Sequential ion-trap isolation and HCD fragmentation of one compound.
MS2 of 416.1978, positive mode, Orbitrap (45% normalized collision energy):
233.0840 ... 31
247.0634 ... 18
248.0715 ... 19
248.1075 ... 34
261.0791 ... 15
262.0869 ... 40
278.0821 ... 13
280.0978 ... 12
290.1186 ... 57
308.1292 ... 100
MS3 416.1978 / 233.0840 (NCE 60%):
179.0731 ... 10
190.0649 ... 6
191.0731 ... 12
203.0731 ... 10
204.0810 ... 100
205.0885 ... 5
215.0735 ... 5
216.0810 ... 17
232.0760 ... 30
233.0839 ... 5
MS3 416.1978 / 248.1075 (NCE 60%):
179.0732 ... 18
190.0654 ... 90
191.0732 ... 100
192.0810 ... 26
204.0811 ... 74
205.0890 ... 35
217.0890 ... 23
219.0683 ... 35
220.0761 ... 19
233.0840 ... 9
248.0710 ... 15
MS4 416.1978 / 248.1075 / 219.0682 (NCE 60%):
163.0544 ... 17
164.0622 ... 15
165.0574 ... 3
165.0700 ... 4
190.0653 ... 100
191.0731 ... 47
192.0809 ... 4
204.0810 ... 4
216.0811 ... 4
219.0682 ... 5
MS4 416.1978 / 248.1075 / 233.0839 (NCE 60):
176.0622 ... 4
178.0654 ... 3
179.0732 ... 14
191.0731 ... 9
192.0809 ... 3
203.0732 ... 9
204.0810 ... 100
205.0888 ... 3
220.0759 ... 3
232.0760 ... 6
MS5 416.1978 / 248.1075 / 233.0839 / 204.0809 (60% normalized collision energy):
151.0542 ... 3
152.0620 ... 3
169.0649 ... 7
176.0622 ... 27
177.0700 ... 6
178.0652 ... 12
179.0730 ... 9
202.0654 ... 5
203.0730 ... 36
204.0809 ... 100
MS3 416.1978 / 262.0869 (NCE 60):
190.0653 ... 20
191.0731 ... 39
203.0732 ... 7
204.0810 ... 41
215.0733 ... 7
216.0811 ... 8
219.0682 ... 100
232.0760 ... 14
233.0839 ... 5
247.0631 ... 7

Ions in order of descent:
C25H26N3O3+, minus C9H15N2O2 gives C16H11NO+
C25H26N3O3+, minus C8H12N2O2 gives C17H14NO+, minus C2H5 gives C15H9NO+
C25H26N3O3+, minus C8H12N2O2 gives C17H14NO+, minus CH3 gives C16H11NO+, minus CHO gives C15H10N+
C25H26N3O3+, minus C8H14N2O gives C17H12NO2+
Adduct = [M+H]+
Formula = C25H25N3O3
Smiles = CCOc1cc(C(Nc2cc(C)ccn2)c2ccc3cccnc3c2O)ccc1OC
